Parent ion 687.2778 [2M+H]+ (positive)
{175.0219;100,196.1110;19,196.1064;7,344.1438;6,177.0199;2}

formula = C18H21N3O2S
precursor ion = C36H43N6O4S2+
fragments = 196.1064 C9H14N3O2+, 175.0219 C10H7OS+
smiles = C1C(N2CCNC2=O)CCCN1C(=O)c1sc2ccccc2c1C
name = 1-[1-(3-methyl-1-benzothiophene-2-carbonyl)piperidin-3-yl]imidazolidin-2-one
instrument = Bruker timsTOF Pro 2
collision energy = 60 eV
ccs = 254.0
